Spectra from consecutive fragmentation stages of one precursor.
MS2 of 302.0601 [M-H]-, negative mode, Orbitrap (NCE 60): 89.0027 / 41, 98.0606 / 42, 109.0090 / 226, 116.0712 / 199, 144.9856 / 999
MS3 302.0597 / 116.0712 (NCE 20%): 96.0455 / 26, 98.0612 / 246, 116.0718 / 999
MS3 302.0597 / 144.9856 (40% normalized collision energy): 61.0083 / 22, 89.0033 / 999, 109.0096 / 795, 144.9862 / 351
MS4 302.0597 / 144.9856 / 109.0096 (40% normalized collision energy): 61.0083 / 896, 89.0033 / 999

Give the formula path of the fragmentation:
C13H14ClFNO4-, minus C8H4ClFO2 gives C5H10NO2-
Deduce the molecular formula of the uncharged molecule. C13H15ClFNO4. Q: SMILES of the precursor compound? CN(CCCC(=O)O)C(=O)COc1ccc(F)cc1Cl.
